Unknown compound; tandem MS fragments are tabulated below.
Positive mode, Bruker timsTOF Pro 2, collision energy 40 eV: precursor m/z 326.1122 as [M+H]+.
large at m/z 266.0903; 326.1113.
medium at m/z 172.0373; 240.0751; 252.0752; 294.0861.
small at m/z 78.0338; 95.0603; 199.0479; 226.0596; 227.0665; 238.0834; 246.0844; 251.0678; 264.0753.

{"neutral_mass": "325.1038", "precursor_ion": "C15H15F3N3O2+", "fragments": "294.0861 C14H11F3N3O+, 266.0903 C13H11F3N3+, 252.0752 C12H9F3N3+, 240.0751 C11H9F3N3+, 226.0596 C10H7F3N3+", "neutral_losses": "CH4O (methanol) to 294.0861; C3H6O2 (C3H6O2 (methyl acetate or propionic acid)) to 252.0752", "formula": "C15H14F3N3O2", "rdbe": "9", "groups": "ester, methoxy, benzene ring, trifluoromethyl", "smiles": "COC(=O)C1CCc2nnc(-c3cccc(C(F)(F)F)c3)n2C1"}
